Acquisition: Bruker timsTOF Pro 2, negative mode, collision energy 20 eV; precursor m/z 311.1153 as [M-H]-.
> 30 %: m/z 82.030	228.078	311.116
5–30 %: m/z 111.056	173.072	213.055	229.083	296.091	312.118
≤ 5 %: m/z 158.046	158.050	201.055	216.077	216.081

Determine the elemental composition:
C16H16N4O3
2D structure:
c1(C)cc(CNC(=O)c2c[nH]nc2-c2ccc(OC)cc2)no1
